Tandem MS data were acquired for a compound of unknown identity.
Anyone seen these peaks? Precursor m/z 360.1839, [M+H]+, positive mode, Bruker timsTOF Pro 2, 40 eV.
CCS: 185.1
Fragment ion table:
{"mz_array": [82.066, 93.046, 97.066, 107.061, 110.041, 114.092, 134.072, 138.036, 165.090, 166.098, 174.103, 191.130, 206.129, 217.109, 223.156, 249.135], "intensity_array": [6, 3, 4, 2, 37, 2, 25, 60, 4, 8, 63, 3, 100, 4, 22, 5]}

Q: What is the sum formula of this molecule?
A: C18H22FN5O2
Q: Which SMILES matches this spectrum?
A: COC1CC(CNC(=O)Cc2ncccc2F)N(c2cc(C)ncn2)C1
